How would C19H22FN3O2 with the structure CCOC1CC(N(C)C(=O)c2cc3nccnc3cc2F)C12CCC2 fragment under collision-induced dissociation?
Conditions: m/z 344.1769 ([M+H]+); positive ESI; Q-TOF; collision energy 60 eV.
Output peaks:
147.0358=1000 "C8H4FN2+", 120.0249=559, 175.0315=471 "C9H4FN2O+", 77.0393=138, 148.0348=122,
100.0187=107, 91.0549=82, 127.0296=59 "C8H3N2+", 96.0251=24
Collision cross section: 181.5
